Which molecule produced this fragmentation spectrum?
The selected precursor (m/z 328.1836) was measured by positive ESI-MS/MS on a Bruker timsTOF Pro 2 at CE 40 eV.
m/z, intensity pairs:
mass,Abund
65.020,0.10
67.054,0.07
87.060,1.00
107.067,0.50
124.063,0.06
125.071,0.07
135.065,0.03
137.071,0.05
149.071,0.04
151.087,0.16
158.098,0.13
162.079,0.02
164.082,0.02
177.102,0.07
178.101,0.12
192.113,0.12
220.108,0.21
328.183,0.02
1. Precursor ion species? [M+H]+
2. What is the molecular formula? C16H23F2N3O2
3. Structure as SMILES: COc1ccc(N2CCN(C(=O)C(C)(C)C(C)(F)F)CC2)nc1
